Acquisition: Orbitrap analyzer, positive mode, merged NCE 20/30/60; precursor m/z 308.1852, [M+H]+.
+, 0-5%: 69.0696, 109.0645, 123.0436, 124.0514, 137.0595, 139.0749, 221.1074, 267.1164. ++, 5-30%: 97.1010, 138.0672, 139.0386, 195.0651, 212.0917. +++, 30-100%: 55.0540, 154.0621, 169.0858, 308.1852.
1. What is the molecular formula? C17H25NO4
2. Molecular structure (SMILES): N(C(=O)c1cc(OC)c(OC)c(OC)c1)C1CCC(C)CC1
3. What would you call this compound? 3,4,5-trimethoxy-N-(4-methylcyclohexyl)benzamide
